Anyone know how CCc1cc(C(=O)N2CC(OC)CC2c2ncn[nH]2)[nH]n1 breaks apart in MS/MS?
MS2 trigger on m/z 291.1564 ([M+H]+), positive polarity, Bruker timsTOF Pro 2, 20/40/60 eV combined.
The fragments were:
> 30 %: 123.0560	291.1569
5–30 %: 120.0563	137.0827	164.0823	169.1090	196.1087
≤ 5 %: 100.0761	108.0322	222.1241	259.1308
CCS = 166.0
